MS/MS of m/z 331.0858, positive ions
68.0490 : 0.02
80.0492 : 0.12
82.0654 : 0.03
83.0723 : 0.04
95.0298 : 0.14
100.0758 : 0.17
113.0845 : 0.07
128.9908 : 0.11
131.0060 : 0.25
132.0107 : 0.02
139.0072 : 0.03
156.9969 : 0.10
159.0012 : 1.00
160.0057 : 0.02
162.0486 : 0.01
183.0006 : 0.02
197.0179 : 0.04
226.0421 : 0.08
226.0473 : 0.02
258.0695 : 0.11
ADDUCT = [M+H]+
FORMULA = C14H16ClFN2O4
FRAGMENTS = 159.0012 C7H5ClFO+, 131.0060 C6H5ClF+, 100.0758 C5H10NO+
SMILES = c1(F)ccc(OCC(=O)N2CC(OC)CC2C(N)=O)cc1Cl
INSTRUMENT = Bruker timsTOF Pro 2
COLLISION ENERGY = 40 eV
CCS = 237.5
